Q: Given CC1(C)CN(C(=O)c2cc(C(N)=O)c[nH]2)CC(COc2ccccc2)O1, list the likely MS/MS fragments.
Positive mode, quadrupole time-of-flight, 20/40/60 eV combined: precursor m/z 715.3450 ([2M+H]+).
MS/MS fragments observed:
mass=133.0648;height=4 (C9H9O+)|mass=137.0349;height=2 (C6H5N2O2+)|mass=222.1489;height=61 (C13H20NO2+)|mass=264.1349;height=3 (C13H18N3O3+)|mass=340.1658;height=3 (C19H22N3O3+)|mass=358.1769;height=100 (C19H24N3O4+)
Collision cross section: 265.2
